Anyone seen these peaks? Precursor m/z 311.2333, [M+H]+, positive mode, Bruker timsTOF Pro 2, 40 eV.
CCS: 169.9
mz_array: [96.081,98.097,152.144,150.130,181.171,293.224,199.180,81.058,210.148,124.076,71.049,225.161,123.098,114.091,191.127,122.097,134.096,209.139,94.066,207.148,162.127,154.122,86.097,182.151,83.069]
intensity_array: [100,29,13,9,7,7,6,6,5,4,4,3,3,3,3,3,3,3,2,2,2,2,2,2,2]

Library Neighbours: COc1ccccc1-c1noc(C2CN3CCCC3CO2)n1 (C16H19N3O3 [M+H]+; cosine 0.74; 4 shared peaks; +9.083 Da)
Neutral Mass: 310.2256
Candidate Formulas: C17H30N2O3 (+1.2 ppm), C15H27FN6 (-6.8 ppm), C17H30F4 (-7.5 ppm); 12 CHNOPSFCl formulas within 10 ppm
Formula: C17H30N2O3
Neutral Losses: H2O (water) to 293.224
Groups: amide; alcohol; tertiary amine; piperidine
Smiles: O=C(CC1CCCO1)N1CCC(O)(CN2CCCCC2)CC1
